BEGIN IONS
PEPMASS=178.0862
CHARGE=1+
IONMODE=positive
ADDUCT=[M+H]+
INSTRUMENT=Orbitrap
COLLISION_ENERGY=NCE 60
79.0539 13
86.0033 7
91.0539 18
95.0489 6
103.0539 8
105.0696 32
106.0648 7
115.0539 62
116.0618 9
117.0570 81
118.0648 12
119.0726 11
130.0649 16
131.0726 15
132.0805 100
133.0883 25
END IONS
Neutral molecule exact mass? 177.0790. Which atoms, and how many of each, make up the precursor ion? C10H12NO2+. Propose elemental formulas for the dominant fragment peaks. 133.0883 C9H11N+; 132.0805 C9H10N+; 117.0570 C8H7N+; 115.0539 C9H7+; 105.0696 C8H9+. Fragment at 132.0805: C9H10N+. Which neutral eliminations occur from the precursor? CH2O2 (formic acid (or H2O + CO)) to 132.0805. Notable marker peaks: 91.0539 = benzyl/tropylium. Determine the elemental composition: C10H11NO2. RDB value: 6. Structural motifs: carboxylic acid; aniline nitrogen; benzene ring. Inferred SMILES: O=C(O)Cc1ccc2c(c1)NCC2. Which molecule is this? 2-(2,3-dihydro-1H-indol-6-yl)acetic acid.
